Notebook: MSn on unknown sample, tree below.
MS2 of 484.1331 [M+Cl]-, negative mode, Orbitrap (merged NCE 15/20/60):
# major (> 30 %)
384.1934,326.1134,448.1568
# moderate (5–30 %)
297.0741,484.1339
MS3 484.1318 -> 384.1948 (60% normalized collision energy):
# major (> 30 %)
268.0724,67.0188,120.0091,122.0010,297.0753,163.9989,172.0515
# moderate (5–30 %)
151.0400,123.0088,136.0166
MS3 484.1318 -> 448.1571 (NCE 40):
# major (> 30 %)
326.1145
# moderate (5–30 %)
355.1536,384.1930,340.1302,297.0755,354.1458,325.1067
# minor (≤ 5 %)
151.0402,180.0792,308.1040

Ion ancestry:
C21H27ClN3O6S- -(ClHO2S)-> C21H26N3O4-
C21H27ClN3O6S- -(ClH)-> C21H26N3O6S-
{"formula": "C21H27N3O6S", "smiles": "CCOc1cc(C(=O)Nc2ccc3c(c2)N(C)S(=O)(=O)N3C)cc(OCC)c1OCC"}
